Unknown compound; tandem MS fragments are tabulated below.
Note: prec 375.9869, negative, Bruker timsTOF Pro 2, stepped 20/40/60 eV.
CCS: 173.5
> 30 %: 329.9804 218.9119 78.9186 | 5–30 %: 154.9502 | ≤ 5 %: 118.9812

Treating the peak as [M+HCOO]- leaves a neutral of 375.9869 - 44.9982 = 330.9887 Da.
The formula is C12H14BrNO3S (+2.8 ppm, RDBE 6).
Top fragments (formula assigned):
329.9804 C12H13BrNO3S-, loss of formic acid from the adduct (CH2O2)
218.9119 C6H4BrO2S-, loss of C7H11NO3
154.9502 C6H4Br-, loss of C7H11NO5S
78.9186 Br-, loss of C13H15NO5S; bromide
Substructures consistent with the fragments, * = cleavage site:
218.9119 *S(=O)(=O)c1cccc(Br)c1
154.9502 *c1cccc(Br)c1
We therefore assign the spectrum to O=C(CCS(=O)(=O)c1cccc(Br)c1)NC1CC1, a compound of formula C12H14BrNO3S.
